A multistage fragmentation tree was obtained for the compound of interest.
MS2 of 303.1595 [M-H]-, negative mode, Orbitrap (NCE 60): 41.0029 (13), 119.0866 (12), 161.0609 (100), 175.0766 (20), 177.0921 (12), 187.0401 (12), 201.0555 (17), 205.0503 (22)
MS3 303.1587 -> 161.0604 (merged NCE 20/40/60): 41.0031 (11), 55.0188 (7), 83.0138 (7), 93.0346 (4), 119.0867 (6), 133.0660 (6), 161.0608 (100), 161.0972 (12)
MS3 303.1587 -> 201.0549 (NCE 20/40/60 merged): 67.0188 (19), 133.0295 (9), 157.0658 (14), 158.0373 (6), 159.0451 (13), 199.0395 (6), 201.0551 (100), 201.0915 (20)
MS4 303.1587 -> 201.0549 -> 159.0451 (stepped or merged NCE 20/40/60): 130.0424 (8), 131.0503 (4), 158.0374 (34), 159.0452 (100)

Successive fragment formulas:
C18H23O4- -(C8H14O2)-> C10H9O2-
C18H23O4- -(C6H14O)-> C12H9O3- -(C2H2O)-> C10H7O2-
formula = C18H24O4
class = Benzene and substituted derivatives / Benzoic acids and derivatives
smiles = O1C(=O)c2c(cc(O)c(CCCC)c2O)CC1CCC=CC
name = (R)-7-butyl-6,8-dihydroxy-3-[(3E)-pent-3-en-1-yl]-3,4-dihydroisochromen-1-one
